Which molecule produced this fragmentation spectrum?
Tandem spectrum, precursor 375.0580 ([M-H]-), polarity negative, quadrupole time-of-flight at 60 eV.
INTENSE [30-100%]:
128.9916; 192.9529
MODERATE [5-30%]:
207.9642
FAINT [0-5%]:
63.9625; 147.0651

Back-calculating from [M-H]-, 375.0580 + 1.0073 yields a neutral mass of 376.0653 Da.
Elemental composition C15H18ClFN2O4S (-1.9 ppm, RDBE 7), picked from 175 formulas within 10 ppm.
Working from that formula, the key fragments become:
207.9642 C6H4ClFNO2S-, loss of C9H13NO2
192.9529 C6H3ClFO2S-, loss of C9H14N2O2
128.9916 C6H3ClF-, loss of C9H14N2O4S
Likely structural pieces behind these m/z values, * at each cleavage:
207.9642 *N(*)S(=O)(=O)c1ccc(F)c(Cl)c1
192.9529 *S(=O)(=O)c1ccc(F)c(Cl)c1
128.9916 *c1ccc(F)c(Cl)c1
Final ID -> O=C(O)C(C1CC1)N1CCN(S(=O)(=O)c2ccc(F)c(Cl)c2)CC1 | C15H18ClFN2O4S
